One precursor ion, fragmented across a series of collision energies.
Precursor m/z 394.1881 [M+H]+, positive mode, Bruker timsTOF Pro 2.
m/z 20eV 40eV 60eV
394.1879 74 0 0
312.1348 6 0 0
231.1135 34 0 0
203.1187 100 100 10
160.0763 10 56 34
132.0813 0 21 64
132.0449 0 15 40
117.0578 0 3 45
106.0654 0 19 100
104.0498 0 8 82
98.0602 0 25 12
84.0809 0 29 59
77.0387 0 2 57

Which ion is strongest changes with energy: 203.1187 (C12H15N2O+) at the low end, 106.0654 (C7H8N+) at the high end.
FORMULA	C21H23N5O3
SMILES	CCN(C(=O)c1cc(Cn2cc(C)cn2)on1)C1CCN(c2ccccc2)C1=O
NAME	N-ethyl-5-[(4-methyl-1H-pyrazol-1-yl)methyl]-N-(2-oxo-1-phenylpyrrolidin-3-yl)-1,2-oxazole-3-carboxamide
